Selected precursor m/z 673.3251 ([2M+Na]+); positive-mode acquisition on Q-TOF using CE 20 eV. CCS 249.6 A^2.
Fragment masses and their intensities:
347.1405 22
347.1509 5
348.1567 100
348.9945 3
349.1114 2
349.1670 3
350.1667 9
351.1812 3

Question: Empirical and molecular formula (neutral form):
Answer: C20H23NO3
Question: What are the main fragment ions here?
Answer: 348.1567 C20H23NNaO3+
